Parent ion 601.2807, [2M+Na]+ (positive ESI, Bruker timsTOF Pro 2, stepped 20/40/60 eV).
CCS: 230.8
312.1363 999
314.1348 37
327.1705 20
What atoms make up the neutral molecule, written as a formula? C12H23N3O3S
RDB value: 3
